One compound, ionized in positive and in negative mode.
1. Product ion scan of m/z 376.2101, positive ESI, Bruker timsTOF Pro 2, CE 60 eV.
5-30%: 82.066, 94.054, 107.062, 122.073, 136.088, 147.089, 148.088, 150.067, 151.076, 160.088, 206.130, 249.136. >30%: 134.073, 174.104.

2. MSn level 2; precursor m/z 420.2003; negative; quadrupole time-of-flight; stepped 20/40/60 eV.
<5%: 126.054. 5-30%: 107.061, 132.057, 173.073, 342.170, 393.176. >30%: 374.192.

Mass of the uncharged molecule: 375.2028 from 376.2101 as [M+H]+, 375.2021 from 420.2003 as [M+HCOO]-.
Formula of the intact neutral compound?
C17H25N7O3
Main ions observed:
from the [M+HCOO]- precursor, 374.192 C17H24N7O3-, 342.170 C16H20N7O2-, 173.073 C10H9N2O-, 132.057 C7H6N3-, 107.061 C6H7N2-
What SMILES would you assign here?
COCCn1cc(C(=O)NCC2CC(OC)CN2c2cc(C)ncn2)nn1
